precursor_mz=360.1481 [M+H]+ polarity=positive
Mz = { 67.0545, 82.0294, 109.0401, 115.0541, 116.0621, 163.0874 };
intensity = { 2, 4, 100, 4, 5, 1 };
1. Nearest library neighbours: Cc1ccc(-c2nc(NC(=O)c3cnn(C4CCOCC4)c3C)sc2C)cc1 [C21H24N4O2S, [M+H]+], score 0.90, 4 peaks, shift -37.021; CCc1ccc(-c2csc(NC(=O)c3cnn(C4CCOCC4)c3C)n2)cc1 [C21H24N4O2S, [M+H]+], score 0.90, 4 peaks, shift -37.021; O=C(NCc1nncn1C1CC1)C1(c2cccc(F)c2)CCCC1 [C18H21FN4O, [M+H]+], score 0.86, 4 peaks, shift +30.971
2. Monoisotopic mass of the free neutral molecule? 359.1401
3. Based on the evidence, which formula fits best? C19H22ClN3O2
4. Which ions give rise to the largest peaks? 116.0621 C9H8+, 115.0541 C9H7+, 109.0401 C5H5N2O+, 82.0294 C4H4NO+
5. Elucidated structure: Cc1c(C(=O)NC2CC2c2cccc(Cl)c2)cnn1C1CCOCC1
6. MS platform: Bruker timsTOF Pro 2
7. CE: 60 eV
8. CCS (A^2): 197.9
